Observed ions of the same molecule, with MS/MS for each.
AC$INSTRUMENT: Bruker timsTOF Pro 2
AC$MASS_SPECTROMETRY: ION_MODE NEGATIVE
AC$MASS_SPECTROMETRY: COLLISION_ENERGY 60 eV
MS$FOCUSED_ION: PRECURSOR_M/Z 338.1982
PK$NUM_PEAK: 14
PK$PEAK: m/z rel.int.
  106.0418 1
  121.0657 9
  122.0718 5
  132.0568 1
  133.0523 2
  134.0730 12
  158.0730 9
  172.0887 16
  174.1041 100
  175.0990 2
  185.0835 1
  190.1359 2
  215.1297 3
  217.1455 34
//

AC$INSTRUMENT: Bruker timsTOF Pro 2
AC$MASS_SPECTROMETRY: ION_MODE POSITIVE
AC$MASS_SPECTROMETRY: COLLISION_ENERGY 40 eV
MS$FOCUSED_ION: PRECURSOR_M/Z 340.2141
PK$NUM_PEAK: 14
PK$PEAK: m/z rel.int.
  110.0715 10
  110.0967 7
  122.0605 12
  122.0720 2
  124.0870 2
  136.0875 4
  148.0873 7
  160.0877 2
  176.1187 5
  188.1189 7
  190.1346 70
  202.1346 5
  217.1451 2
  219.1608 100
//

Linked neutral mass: 339.2055 from 338.1982 as [M-H]-, 339.2068 from 340.2141 as [M+H]+
Q: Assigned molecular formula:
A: C19H25N5O
Q: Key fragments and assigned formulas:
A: from the [M+H]+ precursor, 219.1608 C12H19N4+; 190.1346 C11H16N3+; 148.0873 C8H10N3+; 122.0605 C7H8NO+; 110.0715 C5H8N3+
Q: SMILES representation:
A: Cc1cc(C)c(C(=O)N2CC(c3nc(C4CC4)n[nH]3)C(C3CC3)C2)[nH]1
